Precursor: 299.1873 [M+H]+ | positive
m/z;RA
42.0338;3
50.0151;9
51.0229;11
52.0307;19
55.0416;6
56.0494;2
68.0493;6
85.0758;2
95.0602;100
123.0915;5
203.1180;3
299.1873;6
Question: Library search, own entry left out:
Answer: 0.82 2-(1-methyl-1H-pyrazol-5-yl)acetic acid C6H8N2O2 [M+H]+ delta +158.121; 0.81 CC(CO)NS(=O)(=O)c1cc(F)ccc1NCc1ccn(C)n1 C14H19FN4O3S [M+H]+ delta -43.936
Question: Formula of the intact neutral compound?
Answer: C17H22N4O
Question: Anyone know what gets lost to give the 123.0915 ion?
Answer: C10H12N2O
Question: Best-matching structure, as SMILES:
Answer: Cn1nccc1CN1CCN(C(=O)Cc2ccccc2)CC1
Question: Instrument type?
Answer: Orbitrap ID-X, MSn scans merged into one pseudo-MS2
Question: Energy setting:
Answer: NCE 20/30/40/60 merged
